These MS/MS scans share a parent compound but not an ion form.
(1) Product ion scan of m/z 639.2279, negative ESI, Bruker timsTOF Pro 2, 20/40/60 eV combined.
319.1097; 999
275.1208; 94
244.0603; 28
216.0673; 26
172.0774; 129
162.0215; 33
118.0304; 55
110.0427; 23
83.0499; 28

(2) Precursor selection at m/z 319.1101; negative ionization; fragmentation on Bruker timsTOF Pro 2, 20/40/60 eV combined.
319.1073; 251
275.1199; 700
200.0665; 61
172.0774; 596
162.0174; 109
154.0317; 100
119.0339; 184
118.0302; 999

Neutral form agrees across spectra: 320.1176 from 639.2279 as [2M-H]-, 320.1174 from 319.1101 as [M-H]-.
Chemical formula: C16H17FN2O4. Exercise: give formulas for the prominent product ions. from the [2M-H]- precursor, 319.1097 C16H16FN2O4-; 118.0304 C7H4NO-. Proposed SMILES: CCc1noc(CC)c1CC(=O)Nc1cc(C(=O)O)ccc1F.
